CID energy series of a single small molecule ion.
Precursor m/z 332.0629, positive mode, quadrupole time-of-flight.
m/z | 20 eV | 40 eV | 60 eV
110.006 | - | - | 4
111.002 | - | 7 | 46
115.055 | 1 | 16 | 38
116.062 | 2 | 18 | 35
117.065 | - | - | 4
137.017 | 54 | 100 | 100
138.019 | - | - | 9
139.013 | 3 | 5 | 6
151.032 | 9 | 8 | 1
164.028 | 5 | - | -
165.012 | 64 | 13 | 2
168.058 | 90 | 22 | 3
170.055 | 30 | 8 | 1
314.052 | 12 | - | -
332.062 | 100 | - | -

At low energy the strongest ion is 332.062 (C16H15ClN3OS+), but at high energy 137.017 (C6H5N2S+) outgrows it.
ADDUCT	[M+H]+
FRAGMENTS	314.052 C16H13ClN3S+, 168.058 C9H11ClN+, 165.012 C7H5N2OS+, 137.017 C6H5N2S+, 116.062 C9H8+, 115.055 C9H7+
FORMULA	C16H14ClN3OS
SMILES	O=C(Cc1cn2ccsc2n1)NC1(c2ccc(Cl)cc2)CC1
